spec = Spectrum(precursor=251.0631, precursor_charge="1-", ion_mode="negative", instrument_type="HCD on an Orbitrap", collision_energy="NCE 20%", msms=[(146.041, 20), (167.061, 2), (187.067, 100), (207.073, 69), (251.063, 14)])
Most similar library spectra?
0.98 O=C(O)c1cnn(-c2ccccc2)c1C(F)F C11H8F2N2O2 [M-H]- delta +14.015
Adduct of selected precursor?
[M-H]-
Formula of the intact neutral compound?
C12H10F2N2O2
Main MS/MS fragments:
207.073 C11H9F2N2-; 187.067 C11H8FN2-
Name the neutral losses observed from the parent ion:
CO2 (carbon dioxide) to 207.073
Proposed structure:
Cc1nn(-c2ccccc2)c(C(F)F)c1C(=O)O
Identify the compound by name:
5-(difluoromethyl)-3-methyl-1-phenyl-1H-pyrazole-4-carboxylic acid
